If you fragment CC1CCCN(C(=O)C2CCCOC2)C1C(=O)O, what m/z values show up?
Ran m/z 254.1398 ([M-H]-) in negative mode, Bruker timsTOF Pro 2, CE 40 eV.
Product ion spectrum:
HIGH [>30%]: 142.0884 [C7H12NO2-] / 180.1397 [C11H18NO-]
MID [5-30%]: 124.1122 [C8H14N-] / 162.0933 [C10H12NO-]
LOW [<5%]: 124.0757 [C7H10NO-] / 178.1246 [C11H16NO-] / 236.1278 [C13H18NO3-]
CCS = 162.2
